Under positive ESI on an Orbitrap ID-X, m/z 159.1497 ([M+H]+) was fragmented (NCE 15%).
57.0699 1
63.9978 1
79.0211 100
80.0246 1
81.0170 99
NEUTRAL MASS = 158.1419
CANDIDATE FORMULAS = C8H18N2O (+3.2 ppm)
FORMULA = C8H18N2O
